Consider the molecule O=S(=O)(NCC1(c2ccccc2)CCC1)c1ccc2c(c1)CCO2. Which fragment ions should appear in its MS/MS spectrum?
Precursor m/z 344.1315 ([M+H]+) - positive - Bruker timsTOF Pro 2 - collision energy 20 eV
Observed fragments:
91.0554 641
145.1018 999
183.0117 230
200.0382 154
CCS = 178.0
